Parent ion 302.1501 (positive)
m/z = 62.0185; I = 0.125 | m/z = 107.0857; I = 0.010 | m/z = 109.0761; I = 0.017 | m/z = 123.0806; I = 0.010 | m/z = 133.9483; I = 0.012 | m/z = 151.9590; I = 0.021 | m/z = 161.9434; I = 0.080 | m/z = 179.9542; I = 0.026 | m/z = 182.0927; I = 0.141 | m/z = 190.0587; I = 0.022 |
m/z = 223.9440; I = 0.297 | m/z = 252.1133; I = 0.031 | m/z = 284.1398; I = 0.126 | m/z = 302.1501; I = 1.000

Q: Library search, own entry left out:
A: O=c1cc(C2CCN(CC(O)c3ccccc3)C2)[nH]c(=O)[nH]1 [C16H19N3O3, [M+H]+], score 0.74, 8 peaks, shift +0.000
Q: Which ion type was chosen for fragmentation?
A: [M+H]+
Q: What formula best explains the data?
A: C16H19N3O3
Q: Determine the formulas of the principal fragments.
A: 284.1398 C16H18N3O2+, 252.1133 C15H14N3O+, 182.0927 C8H12N3O2+
Q: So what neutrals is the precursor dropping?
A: H2O (water) to 284.1398
Q: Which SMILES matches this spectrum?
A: COCc1nc(OC)cc(N2CC(O)(c3ccccc3)C2)n1
Q: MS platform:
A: Orbitrap ID-X
Q: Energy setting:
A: NCE 20
